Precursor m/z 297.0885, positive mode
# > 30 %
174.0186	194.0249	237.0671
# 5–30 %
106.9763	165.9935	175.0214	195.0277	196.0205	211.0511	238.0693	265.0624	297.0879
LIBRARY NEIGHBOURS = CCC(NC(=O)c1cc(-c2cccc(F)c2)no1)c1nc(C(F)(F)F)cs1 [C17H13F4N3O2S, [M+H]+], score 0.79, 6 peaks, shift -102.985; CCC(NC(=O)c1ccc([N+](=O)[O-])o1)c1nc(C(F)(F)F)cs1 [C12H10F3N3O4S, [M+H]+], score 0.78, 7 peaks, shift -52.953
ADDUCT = [M+H]+
FORMULA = C11H15F3N2O2S
FRAGMENTS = 237.0671 C9H12F3N2S+, 194.0249 C7H7F3NS+, 174.0186 C7H6F2NS+
RDBE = 4
GROUPS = amide; methoxy; thiazole; trifluoromethyl
SMILES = CCC(NC(=O)C(C)OC)c1nc(C(F)(F)F)cs1
INSTRUMENT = Bruker timsTOF Pro 2
COLLISION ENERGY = 20/40/60 eV combined
CCS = 158.2
